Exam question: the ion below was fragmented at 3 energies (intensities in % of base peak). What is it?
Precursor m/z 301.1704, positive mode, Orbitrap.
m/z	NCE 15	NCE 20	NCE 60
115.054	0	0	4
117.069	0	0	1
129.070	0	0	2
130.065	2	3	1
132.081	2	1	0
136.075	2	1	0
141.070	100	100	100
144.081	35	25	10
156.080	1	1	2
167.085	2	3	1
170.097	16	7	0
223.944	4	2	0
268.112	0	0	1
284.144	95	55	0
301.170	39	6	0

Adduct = [M+H]+
Fragments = 284.144 C21H18N+; 170.097 C12H12N+; 144.081 C10H10N+; 141.070 C11H9+
Formula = C21H20N2
Class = Benzenoids / Naphthalenes
Smiles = c1ccc2c(CNCCc3c[nH]c4ccccc34)cccc2c1
